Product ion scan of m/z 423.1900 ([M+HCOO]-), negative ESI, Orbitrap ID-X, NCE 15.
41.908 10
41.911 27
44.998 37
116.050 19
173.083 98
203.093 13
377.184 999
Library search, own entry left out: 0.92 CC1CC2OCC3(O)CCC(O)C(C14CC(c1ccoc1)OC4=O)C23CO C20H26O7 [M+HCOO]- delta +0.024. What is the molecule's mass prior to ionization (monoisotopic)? 378.1917. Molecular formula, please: C19H22N8O. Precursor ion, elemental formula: C20H23N8O3-. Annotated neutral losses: CH2O2 (formic acid from the adduct) to 377.184. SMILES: Cc1ccc(-c2nnn(CC(=O)NC3CCCN(c4cccnn4)C3)n2)cc1.
